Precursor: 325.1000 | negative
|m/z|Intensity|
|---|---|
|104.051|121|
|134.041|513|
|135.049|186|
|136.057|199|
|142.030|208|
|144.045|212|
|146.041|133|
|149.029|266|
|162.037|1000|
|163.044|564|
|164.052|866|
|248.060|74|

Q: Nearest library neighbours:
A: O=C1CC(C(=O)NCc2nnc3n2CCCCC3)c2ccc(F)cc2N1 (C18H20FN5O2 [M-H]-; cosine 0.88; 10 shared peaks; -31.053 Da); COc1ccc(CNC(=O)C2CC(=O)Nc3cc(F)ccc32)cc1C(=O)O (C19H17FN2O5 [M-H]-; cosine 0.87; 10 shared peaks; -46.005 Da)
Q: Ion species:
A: [M-H]-
Q: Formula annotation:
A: C18H15FN2O3
Q: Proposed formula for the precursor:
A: C18H14FN2O3-
Q: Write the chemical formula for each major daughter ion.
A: 164.052 C9H7FNO-; 163.044 C9H6FNO-; 162.037 C9H5FNO-
Q: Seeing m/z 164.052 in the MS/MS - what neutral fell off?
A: C9H7NO2
Q: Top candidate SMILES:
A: O=C1CCc2cc(C(=O)Nc3ccc4c(c3)COC4)c(F)cc2N1
Q: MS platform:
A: Bruker timsTOF Pro 2
Q: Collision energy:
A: 60 eV
Q: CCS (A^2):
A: 183.2
